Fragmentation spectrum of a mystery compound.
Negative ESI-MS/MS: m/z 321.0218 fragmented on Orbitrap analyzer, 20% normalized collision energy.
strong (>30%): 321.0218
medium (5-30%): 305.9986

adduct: [M-H]-
neutral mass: 322.0291
neutral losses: CH3 (a methyl radical) to 305.9986
formula: C13H11ClN4O2S
rdbe: 10
smiles: Clc1ccc(OC)c2nc(NC(=O)c3ccnn3C)sc12
